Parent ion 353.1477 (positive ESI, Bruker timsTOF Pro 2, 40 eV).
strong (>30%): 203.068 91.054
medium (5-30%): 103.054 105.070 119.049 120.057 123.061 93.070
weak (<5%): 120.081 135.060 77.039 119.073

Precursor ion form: [M+H]+
Exact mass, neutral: 352.1399
Formula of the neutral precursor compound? C18H19F3N2O2
Elucidated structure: O=C(NCc1ccccc1)NCc1ccc(COCC(F)(F)F)cc1
